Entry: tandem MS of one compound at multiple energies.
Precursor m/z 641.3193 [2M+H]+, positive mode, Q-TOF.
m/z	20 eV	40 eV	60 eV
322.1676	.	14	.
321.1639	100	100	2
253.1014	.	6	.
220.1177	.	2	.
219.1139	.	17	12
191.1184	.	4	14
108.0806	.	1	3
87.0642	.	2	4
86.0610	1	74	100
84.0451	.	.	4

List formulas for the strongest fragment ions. 219.1139 C12H15N2O2+, 191.1184 C11H15N2O+, 86.0610 C4H8NO+. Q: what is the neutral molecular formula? C17H24N2O2S. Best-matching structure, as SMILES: C1CCC(SCc2cccc(NC(=O)C3COCCN3)c2)C1.
